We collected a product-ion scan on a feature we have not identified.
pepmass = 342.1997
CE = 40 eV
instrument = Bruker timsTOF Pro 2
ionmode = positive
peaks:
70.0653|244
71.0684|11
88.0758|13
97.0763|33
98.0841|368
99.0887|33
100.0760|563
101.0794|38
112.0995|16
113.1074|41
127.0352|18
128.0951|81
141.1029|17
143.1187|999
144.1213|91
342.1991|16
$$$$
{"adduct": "[M+H]+", "neutral_mass": "341.1915", "precursor_ion": "C17H26F2N3O2+", "fragments": "143.1187 C7H15N2O+; 128.0951 C6H12N2O+; 113.1074 C6H13N2+; 100.0760 C5H10NO+; 98.0841 C5H10N2+; 97.0763 C5H9N2+; 70.0653 C4H8N+", "formula": "C17H25F2N3O2", "rdbe": "6", "groups": "amide; alcohol; tertiary amine; benzene ring; piperazine; aryl fluoride", "smiles": "CC(Cc1c(F)cccc1F)NC(=O)CN1CCN(CCO)CC1"}
